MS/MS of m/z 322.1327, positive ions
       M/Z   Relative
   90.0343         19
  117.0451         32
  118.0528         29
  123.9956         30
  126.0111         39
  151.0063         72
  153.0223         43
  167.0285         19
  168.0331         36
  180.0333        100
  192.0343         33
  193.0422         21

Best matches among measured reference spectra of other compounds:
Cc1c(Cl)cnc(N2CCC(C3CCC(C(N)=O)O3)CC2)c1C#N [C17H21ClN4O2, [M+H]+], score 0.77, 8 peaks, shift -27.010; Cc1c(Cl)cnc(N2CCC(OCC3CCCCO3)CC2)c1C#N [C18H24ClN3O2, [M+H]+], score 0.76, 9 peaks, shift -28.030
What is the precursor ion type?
[M+H]+
What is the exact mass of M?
321.1244
What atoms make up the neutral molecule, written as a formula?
C16H20ClN3O2
Canonical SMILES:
O1C(C)CN(c2ncc(Cl)c(C)c2C#N)CC12CCCOC2
MS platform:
Bruker timsTOF Pro 2
Which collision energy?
60 eV
CCS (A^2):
171.8
